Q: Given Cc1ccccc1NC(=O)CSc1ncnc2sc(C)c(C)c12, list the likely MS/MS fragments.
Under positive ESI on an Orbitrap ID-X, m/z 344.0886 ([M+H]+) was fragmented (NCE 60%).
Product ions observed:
- >30%: 163.032, 209.020
- 5-30%: 120.081, 168.989, 178.056, 197.020, 237.015
- <5%: 181.044
